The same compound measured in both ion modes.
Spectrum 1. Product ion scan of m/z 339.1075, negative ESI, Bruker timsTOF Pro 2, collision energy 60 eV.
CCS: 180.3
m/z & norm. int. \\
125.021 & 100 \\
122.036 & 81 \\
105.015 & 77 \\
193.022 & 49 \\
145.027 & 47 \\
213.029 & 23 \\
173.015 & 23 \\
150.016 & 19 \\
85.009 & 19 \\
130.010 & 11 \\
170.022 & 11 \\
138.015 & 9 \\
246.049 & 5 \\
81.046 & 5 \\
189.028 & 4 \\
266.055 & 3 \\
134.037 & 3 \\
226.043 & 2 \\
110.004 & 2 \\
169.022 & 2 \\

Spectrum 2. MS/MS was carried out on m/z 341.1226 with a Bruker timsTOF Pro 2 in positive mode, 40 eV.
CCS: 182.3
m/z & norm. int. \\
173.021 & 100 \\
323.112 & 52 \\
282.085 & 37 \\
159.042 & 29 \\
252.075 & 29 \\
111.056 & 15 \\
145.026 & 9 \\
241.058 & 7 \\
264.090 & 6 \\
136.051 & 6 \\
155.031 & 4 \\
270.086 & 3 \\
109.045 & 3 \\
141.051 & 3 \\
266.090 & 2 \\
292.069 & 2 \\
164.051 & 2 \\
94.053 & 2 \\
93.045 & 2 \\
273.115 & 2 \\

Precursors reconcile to 340.1148 from 339.1075 as [M-H]-; 340.1153 from 341.1226 as [M+H]+.
Formula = C15H15F3N4O2
Fragments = from the [M-H]- precursor, 150.016 C8H2F2N-, 145.027 C7H4F3-, 125.021 C7H3F2-, 122.036 C5H4N3O-, 105.015 C7H2F-
Smiles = CNC(=O)Cn1nc(NC(=O)c2ccc(C(F)F)c(F)c2)cc1C
Name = 4-(difluoromethyl)-3-fluoro-N-{5-methyl-1-[(methylcarbamoyl)methyl]-1H-pyrazol-3-yl}benzamide
